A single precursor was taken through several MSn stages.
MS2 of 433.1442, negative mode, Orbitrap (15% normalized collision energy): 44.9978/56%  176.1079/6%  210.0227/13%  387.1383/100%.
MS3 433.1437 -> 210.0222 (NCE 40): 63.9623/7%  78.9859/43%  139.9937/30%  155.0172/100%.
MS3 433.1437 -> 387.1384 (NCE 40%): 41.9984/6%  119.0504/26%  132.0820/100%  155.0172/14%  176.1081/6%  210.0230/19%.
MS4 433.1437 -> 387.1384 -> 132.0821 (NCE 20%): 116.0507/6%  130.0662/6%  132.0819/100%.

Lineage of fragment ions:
C21H25N2O6S- -(C12H17NO3)-> C9H8NO3S-
C21H25N2O6S- -(CH2O2)-> C20H23N2O4S- -(C11H13NO4S)-> C9H10N-
- Which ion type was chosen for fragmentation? [M+HCOO]-
- What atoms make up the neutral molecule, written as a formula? C20H24N2O4S
- Report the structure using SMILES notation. CC1CN(C(=O)NCc2ccc(S(C)(=O)=O)cc2)CC(c2ccccc2)O1
